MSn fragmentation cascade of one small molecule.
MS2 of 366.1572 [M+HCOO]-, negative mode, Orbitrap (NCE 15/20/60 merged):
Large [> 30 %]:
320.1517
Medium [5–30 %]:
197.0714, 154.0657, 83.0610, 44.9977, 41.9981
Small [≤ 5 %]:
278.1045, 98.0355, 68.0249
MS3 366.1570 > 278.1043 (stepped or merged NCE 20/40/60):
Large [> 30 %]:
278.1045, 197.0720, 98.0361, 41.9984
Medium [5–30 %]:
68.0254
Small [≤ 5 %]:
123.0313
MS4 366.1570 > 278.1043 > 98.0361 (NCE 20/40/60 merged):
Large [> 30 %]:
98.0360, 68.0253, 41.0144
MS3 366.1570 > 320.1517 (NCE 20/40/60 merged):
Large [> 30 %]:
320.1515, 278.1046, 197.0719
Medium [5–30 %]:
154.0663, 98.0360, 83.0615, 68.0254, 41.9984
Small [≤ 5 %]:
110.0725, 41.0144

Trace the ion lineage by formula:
C19H20N5O3- -(C4H8O2)-> C15H12N5O-
C19H20N5O3- -(CH2O2)-> C18H18N5O-
Which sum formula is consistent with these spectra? C18H19N5O
Q: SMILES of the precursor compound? CC(C)n1ncnc1CNC(=O)c1cncc(-c2ccccc2)c1
